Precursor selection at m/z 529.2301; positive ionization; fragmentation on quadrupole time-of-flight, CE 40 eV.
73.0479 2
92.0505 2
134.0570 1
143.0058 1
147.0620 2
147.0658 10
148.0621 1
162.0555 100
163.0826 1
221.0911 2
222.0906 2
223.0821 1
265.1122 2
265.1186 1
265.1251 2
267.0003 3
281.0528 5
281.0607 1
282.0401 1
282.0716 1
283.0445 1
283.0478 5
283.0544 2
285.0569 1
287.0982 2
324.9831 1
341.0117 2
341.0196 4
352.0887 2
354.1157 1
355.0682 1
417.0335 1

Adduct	[2M+H]+
Formula	C13H16N2O4
Fragments	162.0555 C9H8NO2+
Smiles	CCNC(=O)COC(=O)c1cccc(NC(C)=O)c1
Name	(ethylcarbamoyl)methyl 3-acetamidobenzoate
